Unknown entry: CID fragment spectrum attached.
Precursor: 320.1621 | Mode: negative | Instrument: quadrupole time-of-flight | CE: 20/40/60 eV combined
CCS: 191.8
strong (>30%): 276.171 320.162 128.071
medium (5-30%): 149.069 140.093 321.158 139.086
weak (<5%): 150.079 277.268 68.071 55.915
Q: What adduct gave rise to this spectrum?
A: [M-H]-
Q: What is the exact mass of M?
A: 321.1689
Q: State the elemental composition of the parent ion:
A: C16H22N3O4-
Q: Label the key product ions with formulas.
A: 276.171 C15H22N3O2-, 139.086 C7H11N2O-, 128.071 C6H10NO2-
Q: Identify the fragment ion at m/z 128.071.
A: C6H10NO2-
Q: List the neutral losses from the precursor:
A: CO2 (carbon dioxide) to 276.171
Q: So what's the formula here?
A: C16H23N3O4
Q: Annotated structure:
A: O=C(O)CC1CCCN1C(=O)CCc1nc(C2CCCC2)no1
